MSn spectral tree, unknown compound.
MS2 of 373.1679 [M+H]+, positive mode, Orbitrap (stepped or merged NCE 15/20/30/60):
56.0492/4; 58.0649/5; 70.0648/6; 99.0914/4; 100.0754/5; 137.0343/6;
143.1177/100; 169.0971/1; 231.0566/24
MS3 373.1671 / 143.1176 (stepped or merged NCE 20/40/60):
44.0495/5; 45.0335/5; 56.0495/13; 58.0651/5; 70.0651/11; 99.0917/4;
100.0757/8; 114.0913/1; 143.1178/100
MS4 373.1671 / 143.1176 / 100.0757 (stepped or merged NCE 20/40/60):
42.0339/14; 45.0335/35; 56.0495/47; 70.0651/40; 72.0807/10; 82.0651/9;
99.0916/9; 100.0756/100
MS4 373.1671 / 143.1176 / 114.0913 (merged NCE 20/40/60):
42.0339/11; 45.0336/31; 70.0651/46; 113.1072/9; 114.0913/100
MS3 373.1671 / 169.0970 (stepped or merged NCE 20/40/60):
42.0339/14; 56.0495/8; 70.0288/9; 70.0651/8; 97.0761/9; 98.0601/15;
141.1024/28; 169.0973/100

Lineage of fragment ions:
C19H22FN4O3+, minus C12H7FN2O2 gives C7H15N2O+, minus C2H5N gives C5H10NO+
C19H22FN4O3+, minus C12H7FN2O2 gives C7H15N2O+, minus CH3N gives C6H12NO+
C19H22FN4O3+, minus C11H9FN2O gives C8H13N2O2+
1. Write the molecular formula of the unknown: C19H21FN4O3
2. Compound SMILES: O=C(Nc1ccc(Oc2ccc(F)cc2)nc1)N1CCN2CCOCC2C1
